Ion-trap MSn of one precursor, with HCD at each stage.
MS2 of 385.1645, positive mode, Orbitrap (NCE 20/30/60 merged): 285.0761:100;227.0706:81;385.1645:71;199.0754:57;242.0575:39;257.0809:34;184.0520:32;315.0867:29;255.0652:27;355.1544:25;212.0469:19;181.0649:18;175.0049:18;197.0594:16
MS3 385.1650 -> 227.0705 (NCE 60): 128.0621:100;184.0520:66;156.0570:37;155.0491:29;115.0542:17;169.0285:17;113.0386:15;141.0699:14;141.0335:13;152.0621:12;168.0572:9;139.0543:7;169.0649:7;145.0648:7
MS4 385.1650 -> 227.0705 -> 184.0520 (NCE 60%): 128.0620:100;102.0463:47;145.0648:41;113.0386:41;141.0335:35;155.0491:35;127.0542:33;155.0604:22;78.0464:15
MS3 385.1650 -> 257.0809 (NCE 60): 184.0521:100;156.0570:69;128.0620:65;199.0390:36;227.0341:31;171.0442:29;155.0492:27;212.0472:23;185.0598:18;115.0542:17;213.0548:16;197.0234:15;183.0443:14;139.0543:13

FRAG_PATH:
C22H25O6+ -(C8H14O3)-> C14H11O3+ -(C2H3O)-> C12H8O2+
C22H25O6+ -(C7H12O2)-> C15H13O4+
- By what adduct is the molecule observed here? [M+H]+
- Which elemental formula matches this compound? C22H24O6
- Based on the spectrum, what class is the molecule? Hydrolyzable tannins
- What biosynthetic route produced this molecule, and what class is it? Shikimates and Phenylpropanoids; Lignans; Dibenzocyclooctadienes lignans
- Output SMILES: COc1c2c(cc3c1-c1c(cc4c(c1OC)OCO4)CC(C)C(C)C3)OCO2
- Best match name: Schizandrin C
